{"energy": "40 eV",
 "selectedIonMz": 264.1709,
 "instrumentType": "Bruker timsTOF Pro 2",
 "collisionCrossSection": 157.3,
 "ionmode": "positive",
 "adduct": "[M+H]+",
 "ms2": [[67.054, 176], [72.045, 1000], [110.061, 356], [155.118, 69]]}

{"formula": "C14H21N3O2", "smiles": "Cc1ccc(OC2CCN(C(=O)N(C)C)CC2)nc1"}
